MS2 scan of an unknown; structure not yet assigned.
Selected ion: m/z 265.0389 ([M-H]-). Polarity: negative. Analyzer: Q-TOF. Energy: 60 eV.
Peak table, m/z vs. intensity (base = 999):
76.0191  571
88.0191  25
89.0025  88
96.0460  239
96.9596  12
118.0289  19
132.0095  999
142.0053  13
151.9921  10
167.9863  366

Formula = C12H11ClN2O3
Rdbe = 8
Smiles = Cc1nc(C)c(C(=O)Nc2ccc(Cl)cc2O)o1
